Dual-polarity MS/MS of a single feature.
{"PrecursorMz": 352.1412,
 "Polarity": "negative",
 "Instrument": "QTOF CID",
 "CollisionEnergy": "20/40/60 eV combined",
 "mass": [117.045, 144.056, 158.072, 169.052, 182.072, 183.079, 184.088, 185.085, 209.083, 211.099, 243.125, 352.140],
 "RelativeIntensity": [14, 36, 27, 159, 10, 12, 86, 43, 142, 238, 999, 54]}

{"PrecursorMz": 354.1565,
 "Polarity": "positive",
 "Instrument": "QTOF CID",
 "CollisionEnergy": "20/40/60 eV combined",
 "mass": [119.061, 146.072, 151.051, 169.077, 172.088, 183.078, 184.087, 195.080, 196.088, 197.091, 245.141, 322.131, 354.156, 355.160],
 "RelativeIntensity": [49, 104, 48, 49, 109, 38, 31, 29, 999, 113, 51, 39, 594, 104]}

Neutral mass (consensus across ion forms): 353.1485 from 352.1412 as [M-H]-, 353.1492 from 354.1565 as [M+H]+
Proposed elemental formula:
C18H19N5O3
Major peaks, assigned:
from the [M-H]- precursor, 243.125 C13H15N4O-, 211.099 C12H11N4-, 209.083 C12H9N4-, 184.088 C11H10N3-, 169.052 C9H5N4-
Compound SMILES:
COC1CC(c2nc(-c3cccnc3)c[nH]2)N(C(=O)Cc2ccon2)C1
